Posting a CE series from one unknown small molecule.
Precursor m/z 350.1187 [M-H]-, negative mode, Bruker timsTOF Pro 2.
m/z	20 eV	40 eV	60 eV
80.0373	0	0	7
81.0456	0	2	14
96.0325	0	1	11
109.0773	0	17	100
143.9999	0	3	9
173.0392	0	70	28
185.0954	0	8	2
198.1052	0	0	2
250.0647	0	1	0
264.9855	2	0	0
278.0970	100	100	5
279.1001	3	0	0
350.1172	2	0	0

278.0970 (C13H16N3O2S-) dominates at low energy and 109.0773 (C6H9N2-) at high energy.
{"formula": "C16H21N3O4S", "smiles": "CCn1cc(S(=O)(=O)N(CCC(=O)O)c2ccccc2C)nc1C"}
